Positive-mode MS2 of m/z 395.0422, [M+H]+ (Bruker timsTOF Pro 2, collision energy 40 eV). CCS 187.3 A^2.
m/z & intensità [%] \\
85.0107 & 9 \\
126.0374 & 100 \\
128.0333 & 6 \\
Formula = C17H19BrN2O2S
Smiles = Brc1ccc(C2CN(Cc3sc(C)nc3C)CC2C(=O)O)cc1
